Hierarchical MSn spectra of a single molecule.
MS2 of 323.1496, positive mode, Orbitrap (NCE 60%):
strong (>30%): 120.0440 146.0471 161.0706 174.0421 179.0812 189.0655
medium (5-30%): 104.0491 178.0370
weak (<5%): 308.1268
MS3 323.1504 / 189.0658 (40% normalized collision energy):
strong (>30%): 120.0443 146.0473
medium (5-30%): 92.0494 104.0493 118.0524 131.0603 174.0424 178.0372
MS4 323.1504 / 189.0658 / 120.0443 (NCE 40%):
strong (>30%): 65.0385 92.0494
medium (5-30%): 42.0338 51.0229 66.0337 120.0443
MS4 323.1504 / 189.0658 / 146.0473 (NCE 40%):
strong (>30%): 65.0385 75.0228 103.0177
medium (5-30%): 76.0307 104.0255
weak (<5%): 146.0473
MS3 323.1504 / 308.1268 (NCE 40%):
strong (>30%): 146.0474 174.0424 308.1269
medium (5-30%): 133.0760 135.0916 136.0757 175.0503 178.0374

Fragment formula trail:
C18H19N4O2+, minus C8H10N2 gives C10H9N2O2+, minus C2H3O gives C8H6N2O+
C18H19N4O2+, minus CH3 gives C17H16N4O2+
Adduct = [M+H]+
Formula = C18H18N4O2
Smiles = COc1c2ccc(C(=O)N3CCCc4cnccc43)cc2nn1C
